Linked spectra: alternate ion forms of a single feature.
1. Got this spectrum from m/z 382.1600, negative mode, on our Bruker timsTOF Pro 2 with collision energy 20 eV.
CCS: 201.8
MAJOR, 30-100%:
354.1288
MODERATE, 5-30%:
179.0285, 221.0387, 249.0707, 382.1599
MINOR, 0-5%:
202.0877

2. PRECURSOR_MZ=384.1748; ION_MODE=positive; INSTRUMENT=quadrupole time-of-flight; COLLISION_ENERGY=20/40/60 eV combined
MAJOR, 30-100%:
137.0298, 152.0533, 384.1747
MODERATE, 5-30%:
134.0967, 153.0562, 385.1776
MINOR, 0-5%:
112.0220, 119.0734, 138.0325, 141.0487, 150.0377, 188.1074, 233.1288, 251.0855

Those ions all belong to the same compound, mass 383.1673 from 382.1600 as [M-H]-; 383.1675 from 384.1748 as [M+H]+.
FORMULA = C21H25N3O2S
FRAGMENTS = from the [M+H]+ precursor, 233.1288 C13H17N2O2+, 152.0533 C8H10NS+, 137.0298 C7H7NS+, 134.0967 C9H12N+, 112.0220 C5H6NS+
SMILES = Cc1csc(C2(NC(=O)C3CC(=O)N(c4cccc(C)c4C)C3)CCC2)n1
